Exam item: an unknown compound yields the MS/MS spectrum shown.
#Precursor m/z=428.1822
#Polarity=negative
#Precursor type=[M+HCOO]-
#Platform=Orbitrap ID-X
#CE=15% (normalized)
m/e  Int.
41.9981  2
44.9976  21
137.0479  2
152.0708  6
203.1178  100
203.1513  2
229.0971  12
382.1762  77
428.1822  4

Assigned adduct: [M+HCOO]-. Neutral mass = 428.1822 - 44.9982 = 383.1840 Da.
Accurate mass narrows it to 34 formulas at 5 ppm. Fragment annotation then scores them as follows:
C11H23F2N9O4 -0.3 ppm, 100%
C16H26ClN7O2 +0.9 ppm, 100%
C21H25N3O4 -1.3 ppm, 100%
C15H26N7O3P +1.4 ppm, 100%
C22H21N7 -4.8 ppm, 100%
Coverage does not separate C21H25N3O4 from C22H21N7; the formula is C21H25N3O4 (-1.3 ppm, RDBE 11).
Sub-formulas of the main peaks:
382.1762 C21H24N3O4-, loss of formic acid from the adduct (CH2O2)
229.0971 C13H13N2O2-, loss of C9H13NO4
203.1178 C12H15N2O-, loss of C10H11NO5
152.0708 C8H10NO2-, loss of C14H16N2O4
Bond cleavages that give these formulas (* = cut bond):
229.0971 *C(=O)NCC1CC(=O)N(c2ccc(C)cc2)C1
203.1178 *NCC1CC(=O)N(c2ccc(C)cc2)C1
152.0708 *Nc1ccc(OC)c(OC)c1
Our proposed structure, COc1ccc(NC(=O)NCC2CC(=O)N(c3ccc(C)cc3)C2)cc1OC, matches the formula C21H25N3O4.
